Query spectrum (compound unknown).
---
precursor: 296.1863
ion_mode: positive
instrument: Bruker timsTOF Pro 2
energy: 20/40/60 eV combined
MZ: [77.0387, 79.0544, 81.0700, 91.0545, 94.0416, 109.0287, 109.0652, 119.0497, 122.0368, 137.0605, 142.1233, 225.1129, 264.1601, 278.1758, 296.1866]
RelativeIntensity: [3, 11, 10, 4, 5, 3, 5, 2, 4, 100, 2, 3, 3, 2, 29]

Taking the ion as [M+H]+, the neutral mass is 296.1863 - 1.0073 = 295.1790 Da.
There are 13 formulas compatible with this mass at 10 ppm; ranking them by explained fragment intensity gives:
C16H25NO4 +2.3 ppm, 100%
C14H22FN5O -6.1 ppm, 27%
C16H26ClN3 -8.5 ppm, 19%
C17H21N5 -2.3 ppm, 18%
Assigning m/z 137.0605 as C8H9O2+ works for C16H25NO4; the same peak has no subformula in C14H22FN5O.
Scoring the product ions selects C16H25NO4 (mass error +2.3 ppm, RDBE 5).
Annotated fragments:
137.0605 C8H9O2+, loss of C8H17NO2
122.0368 C7H6O2+, loss of C9H20NO2
109.0652 C7H9O+, loss of C9H17NO3
94.0416 C6H6O+, loss of C10H20NO3
91.0545 C7H7+, loss of C9H19NO4
81.0700 C6H9+, loss of C10H17NO4
79.0544 C6H7+, loss of C10H19NO4
Substructures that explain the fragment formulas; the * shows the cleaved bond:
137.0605 *C(=O)c1ccoc1C(C)C
109.0652 *c1ccoc1C(C)C
Our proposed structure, COCC1CN(C(=O)c2ccoc2C(C)C)CC(C)(C)O1, matches the formula C16H25NO4.
